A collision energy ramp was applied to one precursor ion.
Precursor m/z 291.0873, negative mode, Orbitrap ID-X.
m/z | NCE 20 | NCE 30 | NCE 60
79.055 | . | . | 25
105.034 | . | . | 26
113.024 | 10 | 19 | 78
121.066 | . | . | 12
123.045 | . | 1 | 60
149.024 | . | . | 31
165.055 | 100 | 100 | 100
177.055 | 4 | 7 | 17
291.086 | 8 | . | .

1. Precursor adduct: [M-H]-
2. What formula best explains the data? C15H16O6
3. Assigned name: Peniphenone D
4. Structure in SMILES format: CC(=O)c1cc(C)c(O)c(CC2=C(O)C(C)OC2=O)c1O
5. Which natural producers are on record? Penicillium dipodomyicola
